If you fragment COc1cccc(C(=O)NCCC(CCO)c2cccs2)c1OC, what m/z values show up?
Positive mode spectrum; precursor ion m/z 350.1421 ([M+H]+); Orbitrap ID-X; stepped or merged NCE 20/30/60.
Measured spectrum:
165.055 100;
122.036 19;
350.142 15;
168.084 6;
168.042 4;
150.031 4;
121.028 3;
95.049 3;
79.054 2
